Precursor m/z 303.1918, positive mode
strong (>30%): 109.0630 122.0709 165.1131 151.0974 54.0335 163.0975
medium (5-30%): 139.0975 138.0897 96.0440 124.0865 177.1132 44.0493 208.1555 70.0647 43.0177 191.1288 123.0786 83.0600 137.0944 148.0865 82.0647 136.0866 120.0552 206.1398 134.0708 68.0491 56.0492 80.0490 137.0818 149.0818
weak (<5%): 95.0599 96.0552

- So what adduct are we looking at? [M+H]+
- Which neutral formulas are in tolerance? C20H24F2 (-0.3 ppm), C10H22F4N6 (+1.0 ppm), C15H22N6O (-3.3 ppm), C17H31ClS (+3.4 ppm); 8 CHNOPSFCl formulas within 5 ppm
- Candidate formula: C15H22N6O
- Top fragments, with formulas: 165.1131 C8H13N4+; 122.0709 C6H8N3+; 109.0630 C5H7N3+
- SMILES: Cc1oncc1CN1CCN(c2ccc(N(C)C)nn2)CC1
- MS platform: Orbitrap ID-X
- Energy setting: NCE 60
